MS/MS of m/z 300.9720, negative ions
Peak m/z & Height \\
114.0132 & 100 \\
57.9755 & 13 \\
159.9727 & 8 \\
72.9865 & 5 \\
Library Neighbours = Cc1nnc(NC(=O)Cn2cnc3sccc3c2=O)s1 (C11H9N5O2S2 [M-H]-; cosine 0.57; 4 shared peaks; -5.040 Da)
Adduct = [M-H]-
Candidate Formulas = C11H5F2O6P (+0.3 ppm), C10H8Cl2N4OS (-1.0 ppm), C5H11Cl2F2N2O4P (-2.9 ppm), C8H6F3O7P (-3.5 ppm), C13HClF2N4O (-4.7 ppm); 35 CHNOPSFCl formulas within 5 ppm
Formula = C10H8Cl2N4OS
Groups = urea; benzene ring; aryl chloride
Smiles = Cc1nnc(NC(=O)Nc2ccc(Cl)c(Cl)c2)s1
Instrument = Orbitrap ID-X
Collision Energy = NCE 30
